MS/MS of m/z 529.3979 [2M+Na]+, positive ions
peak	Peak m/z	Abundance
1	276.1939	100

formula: C15H27NO2
instrument: Bruker timsTOF Pro 2
collision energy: 20/40/60 eV combined
ccs: 241.5
